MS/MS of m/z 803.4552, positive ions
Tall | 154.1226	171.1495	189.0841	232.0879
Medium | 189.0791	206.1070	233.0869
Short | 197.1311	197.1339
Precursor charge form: [2M+H]+. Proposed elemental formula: C21H28FN5O2. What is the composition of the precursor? C42H57F2N10O4+. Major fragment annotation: 232.0879 C12H11FN3O+, 206.1070 C11H13FN3+, 171.1495 C9H19N2O+, 154.1226 C9H16NO+. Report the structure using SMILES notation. Cn1ccnc1C(NC(=O)NCCCN1CCCCCC1=O)c1cccc(F)c1. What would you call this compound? 3-[(3-fluorophenyl)(1-methyl-1H-imidazol-2-yl)methyl]-1-[3-(2-oxoazepan-1-yl)propyl]urea. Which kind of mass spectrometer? Bruker timsTOF Pro 2. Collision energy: 60 eV. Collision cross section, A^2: 275.8.
